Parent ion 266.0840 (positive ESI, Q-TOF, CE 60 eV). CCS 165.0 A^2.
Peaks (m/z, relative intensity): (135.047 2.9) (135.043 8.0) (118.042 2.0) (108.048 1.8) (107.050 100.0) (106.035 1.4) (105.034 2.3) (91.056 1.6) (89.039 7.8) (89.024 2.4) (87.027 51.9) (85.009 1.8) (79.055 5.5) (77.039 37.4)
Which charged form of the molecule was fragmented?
[M+H]+
Calculate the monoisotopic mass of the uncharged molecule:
265.0773
For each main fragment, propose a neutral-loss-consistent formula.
107.050 C7H7O+; 87.027 C4H7S+; 77.039 C6H5+
Can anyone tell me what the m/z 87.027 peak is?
C4H7S+
Loss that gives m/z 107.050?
C6H9NO2S
Q: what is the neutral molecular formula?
C13H15NO3S
Predicted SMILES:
O=C(O)c1ccc(CNC(=O)C2CCSC2)cc1
